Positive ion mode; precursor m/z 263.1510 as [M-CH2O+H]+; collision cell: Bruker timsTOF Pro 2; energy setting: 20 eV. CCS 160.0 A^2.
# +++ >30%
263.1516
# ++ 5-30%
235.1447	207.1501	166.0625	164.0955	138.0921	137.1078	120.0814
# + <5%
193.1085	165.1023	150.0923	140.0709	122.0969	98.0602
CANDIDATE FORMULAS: C14H20N4O3 (+2.6 ppm), C13H25ClN2O3 (-3.7 ppm), C9H21ClN8O (+5.5 ppm), C8H21N8O2P (+6.1 ppm); 15 CHNOPSFCl formulas within 10 ppm
FORMULA: C14H20N4O3
SMILES: NCC(NC(=O)c1cnc(C(=O)O)cn1)C1CCCCC1
